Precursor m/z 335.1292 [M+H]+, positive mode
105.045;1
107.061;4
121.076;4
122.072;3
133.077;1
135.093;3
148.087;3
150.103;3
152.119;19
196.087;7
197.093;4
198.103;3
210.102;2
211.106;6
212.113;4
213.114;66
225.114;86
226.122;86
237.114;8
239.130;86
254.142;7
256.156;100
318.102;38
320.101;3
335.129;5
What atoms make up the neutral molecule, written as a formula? C14H18N6O2S
Double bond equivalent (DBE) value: 9
Substructures: sulfonamide; pyridine; pyrimidine
Identify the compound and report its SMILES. NS(=O)(=O)NCCNc1nc(-c2cccnc2)nc2c1CCC2
Proper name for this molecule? N-(2-{[2-(pyridin-3-yl)-5H,6H,7H-cyclopenta[d]pyrimidin-4-yl]amino}ethyl)aminosulfonamide
Which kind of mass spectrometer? Bruker timsTOF Pro 2
CE: 40 eV
Collision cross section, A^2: 178.1
